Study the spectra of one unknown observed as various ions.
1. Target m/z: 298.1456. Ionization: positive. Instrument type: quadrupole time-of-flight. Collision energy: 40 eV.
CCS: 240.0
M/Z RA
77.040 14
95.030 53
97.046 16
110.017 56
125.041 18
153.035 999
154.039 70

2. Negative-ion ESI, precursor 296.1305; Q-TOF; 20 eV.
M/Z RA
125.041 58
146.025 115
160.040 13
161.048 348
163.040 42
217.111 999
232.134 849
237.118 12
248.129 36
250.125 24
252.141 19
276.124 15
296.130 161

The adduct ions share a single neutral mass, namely 297.1383 from 298.1456 as [M+H]+; 297.1378 from 296.1305 as [M-H]-.
Candidate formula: C15H20FNO4
Assigned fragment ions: from the [M-H]- precursor, 232.134 C14H18NO2-; 217.111 C13H15NO2-; 161.048 C9H7NO2-; 146.025 C8H4NO2-; 125.041 C7H6FO-
What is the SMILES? COc1ccc(C(=O)N(CC(=O)O)CC(C)(C)C)c(F)c1
